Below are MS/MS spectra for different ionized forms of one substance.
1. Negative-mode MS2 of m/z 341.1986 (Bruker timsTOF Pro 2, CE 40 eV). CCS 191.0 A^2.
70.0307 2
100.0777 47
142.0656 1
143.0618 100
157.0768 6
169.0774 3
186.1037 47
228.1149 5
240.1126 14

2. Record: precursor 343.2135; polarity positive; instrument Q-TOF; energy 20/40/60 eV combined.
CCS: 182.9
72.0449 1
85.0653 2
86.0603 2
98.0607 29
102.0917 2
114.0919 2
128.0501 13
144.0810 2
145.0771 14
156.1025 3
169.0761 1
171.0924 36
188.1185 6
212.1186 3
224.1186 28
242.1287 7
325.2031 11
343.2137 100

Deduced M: 342.2059 from 341.1986 as [M-H]-, 342.2062 from 343.2135 as [M+H]+.
formula	C19H26N4O2
fragments	from the [M-H]- precursor, 240.1126 C14H14N3O-, 186.1037 C11H12N3-, 157.0768 C10H9N2-, 143.0618 C9H7N2-, 100.0777 C5H10NO-
smiles	CC(C)(C)C(=O)NCCC(=O)NCCNc1ccc2ccccc2n1
